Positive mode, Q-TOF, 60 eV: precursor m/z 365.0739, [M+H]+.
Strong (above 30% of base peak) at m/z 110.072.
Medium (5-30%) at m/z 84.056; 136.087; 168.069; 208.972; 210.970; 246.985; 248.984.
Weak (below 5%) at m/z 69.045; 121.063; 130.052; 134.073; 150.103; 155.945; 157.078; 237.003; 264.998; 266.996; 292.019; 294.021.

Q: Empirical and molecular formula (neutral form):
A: C14H17BrN6O
Q: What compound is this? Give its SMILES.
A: Cn1cnnc1C1CCCN(c2cc(Br)cnc2C(N)=O)C1
